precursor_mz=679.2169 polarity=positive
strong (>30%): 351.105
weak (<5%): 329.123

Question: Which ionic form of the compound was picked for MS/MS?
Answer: [2M+Na]+
Question: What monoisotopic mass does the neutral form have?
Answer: 328.1147
Question: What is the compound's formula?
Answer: C14H15F3N4O2
Question: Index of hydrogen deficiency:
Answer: 8
Question: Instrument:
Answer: Bruker timsTOF Pro 2
Question: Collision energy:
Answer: stepped 20/40/60 eV
Question: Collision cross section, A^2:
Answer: 250.4
